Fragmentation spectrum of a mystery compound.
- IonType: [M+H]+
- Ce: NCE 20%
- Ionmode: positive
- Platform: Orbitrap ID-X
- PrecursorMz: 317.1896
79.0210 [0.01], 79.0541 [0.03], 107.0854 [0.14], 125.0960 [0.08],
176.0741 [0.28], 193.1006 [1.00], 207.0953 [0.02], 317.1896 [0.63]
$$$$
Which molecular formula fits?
C15H28N2O3S
Structure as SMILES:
CS(=O)(=O)N1CCC(CNC(=O)CCC2CCCC2)CC1
